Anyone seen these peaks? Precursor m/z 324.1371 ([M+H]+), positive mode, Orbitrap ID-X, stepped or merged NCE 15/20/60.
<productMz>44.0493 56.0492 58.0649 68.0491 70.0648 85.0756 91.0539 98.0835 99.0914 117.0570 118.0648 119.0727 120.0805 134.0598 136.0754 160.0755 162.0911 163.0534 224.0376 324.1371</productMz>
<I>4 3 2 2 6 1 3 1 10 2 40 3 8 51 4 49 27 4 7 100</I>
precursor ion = C15H22N3O3S+
formula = C15H21N3O3S
rdbe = 7
smiles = CC(=O)N1CCc2cc(S(=O)(=O)N3CCCNCC3)ccc21
